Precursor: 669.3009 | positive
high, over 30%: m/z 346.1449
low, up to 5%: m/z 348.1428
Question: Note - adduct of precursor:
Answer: [2M+Na]+
Question: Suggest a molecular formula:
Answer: C17H25NO3S
Question: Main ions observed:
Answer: 346.1449 C17H25NNaO3S+
Question: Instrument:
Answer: Bruker timsTOF Pro 2
Question: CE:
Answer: 20 eV
Question: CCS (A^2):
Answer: 265.3
